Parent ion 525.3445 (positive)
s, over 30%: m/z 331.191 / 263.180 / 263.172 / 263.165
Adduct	[2M+H]+
Neutral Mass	262.1681
Formula	C15H22N2O2
Instrument	Bruker timsTOF Pro 2
Collision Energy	20/40 eV combined
Ccs	227.4
